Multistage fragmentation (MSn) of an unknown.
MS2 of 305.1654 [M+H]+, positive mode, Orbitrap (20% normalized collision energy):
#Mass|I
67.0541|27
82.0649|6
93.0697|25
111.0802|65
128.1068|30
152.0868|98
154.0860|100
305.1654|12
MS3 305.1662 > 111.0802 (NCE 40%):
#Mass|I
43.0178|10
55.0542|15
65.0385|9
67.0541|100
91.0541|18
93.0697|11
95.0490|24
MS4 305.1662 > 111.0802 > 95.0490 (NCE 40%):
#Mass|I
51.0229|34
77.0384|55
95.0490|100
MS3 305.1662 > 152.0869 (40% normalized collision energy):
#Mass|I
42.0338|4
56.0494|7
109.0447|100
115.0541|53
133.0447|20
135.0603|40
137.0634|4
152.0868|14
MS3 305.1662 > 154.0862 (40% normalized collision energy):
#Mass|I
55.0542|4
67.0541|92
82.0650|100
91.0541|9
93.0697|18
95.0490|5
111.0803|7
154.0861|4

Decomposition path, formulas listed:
C17H22FN2O2+ -(C10H11FN2O)-> C7H11O+ -(CH4)-> C6H7O+
C17H22FN2O2+ -(C8H11NO2)-> C9H11FN+
C17H22FN2O2+ -(C9H10FN)-> C8H12NO2+
formula: C17H21FN2O2
smiles: O=C(NC1CC1c1cccc(F)c1)N1C2CCC1C(CO)C2
